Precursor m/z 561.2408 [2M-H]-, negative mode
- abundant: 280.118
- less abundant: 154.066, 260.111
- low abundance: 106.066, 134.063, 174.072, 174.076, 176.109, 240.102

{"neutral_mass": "281.1239", "formula": "C12H18F3NO3", "smiles": "CC(CNC(=O)C1CCCCC1C(F)(F)F)C(=O)O", "instrument": "Bruker timsTOF Pro 2", "collision_energy": "stepped 20/40/60 eV", "ccs": "218.1"}
